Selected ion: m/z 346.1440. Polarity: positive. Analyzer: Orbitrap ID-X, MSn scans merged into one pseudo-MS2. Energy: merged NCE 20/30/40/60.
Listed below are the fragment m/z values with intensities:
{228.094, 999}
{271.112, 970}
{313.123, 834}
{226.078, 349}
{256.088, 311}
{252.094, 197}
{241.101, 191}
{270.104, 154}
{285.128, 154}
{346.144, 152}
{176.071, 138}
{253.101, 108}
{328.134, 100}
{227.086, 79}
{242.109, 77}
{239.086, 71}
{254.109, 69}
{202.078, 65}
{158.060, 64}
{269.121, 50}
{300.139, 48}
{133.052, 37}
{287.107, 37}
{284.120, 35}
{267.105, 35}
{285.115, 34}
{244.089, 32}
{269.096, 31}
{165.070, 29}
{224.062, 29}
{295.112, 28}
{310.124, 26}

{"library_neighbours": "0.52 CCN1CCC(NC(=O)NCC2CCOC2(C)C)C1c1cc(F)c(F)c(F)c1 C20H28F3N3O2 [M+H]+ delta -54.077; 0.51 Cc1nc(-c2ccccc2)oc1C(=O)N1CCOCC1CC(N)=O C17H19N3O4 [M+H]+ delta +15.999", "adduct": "[M+H]+", "neutral_mass": "345.1365", "candidate_formulas": "C22H19NO3 (+0.7 ppm), C17H22F3NOS (-2.0 ppm), C12H25F2N3O2S2 (+3.2 ppm), C13H25ClFNO6 (+3.7 ppm), C12H25FNO7P (+4.2 ppm); 32 CHNOPSFCl formulas within 5 ppm", "formula": "C22H19NO3", "smiles": "COc1ccc(C=CC(=O)NO)c(-c2ccc(-c3ccccc3)cc2)c1", "name": "HDAC8-IN-1"}
